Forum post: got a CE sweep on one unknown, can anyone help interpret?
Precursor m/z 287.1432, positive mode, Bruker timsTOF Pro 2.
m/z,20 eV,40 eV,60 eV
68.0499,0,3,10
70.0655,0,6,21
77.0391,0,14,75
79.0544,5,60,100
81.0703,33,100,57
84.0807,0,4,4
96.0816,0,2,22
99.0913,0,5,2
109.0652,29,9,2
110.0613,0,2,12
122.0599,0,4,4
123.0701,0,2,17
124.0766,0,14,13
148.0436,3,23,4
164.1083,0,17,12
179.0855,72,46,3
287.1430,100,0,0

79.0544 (C6H7+) becomes the base peak at high energy, while 287.1430 (C13H23N2O3S+) holds that role at low energy.
{"adduct": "[M+H]+", "fragments": "179.0855 C6H15N2O2S+; 164.1083 C10H14NO+; 148.0436 C5H10NO2S+; 124.0766 C7H10NO+; 110.0613 C6H8NO+; 109.0652 C7H9O+; 96.0816 C6H10N+; 81.0703 C6H9+", "formula": "C13H22N2O3S", "smiles": "CN(C(=O)C1CC1C1CC1)C1CCN(S(C)(=O)=O)C1", "name": "N-(1-methanesulfonylpyrrolidin-3-yl)-N-methyl-[1,1'-bi(cyclopropane)]-2-carboxamide"}
